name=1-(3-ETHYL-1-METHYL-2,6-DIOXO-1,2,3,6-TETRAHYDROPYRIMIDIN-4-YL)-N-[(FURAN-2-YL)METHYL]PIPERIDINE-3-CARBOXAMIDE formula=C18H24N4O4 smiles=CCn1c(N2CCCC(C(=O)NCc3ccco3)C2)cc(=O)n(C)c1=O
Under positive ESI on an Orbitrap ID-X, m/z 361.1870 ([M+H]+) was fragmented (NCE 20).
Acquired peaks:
peak;MZ;Rel. Int.;Ion
1;81.0334;10;C5H5O+
2;236.1035;5;C11H14N3O3+
3;264.1345;3;C13H18N3O3+
4;333.1561;11;C16H21N4O4+
5;361.1870;100;C18H25N4O4+
